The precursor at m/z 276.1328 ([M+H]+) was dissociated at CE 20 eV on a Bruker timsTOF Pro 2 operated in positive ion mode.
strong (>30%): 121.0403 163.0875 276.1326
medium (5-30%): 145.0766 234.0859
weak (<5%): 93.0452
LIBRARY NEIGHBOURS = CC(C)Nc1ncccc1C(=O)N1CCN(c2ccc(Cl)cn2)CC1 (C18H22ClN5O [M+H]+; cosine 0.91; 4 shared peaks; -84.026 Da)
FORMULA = C12H16F3N3O
NEUTRAL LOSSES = C3H6 (propene) to 234.0859
RDBE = 5
GROUPS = amide; pyridine; trifluoromethyl
SMILES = CC(C)Nc1ncccc1C(=O)N(C)CC(F)(F)F
